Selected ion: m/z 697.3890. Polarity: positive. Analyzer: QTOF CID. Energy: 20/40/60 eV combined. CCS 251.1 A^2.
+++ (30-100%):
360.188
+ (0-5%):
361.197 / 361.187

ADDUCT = [2M+Na]+
FORMULA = C15H26F3N3O2
SMILES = CN1CC(C(=O)N2CCN(C(C)(C)CO)CC2)C(C(F)(F)F)C1
NAME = 2-methyl-2-{4-[1-methyl-4-(trifluoromethyl)pyrrolidine-3-carbonyl]piperazin-1-yl}propan-1-ol
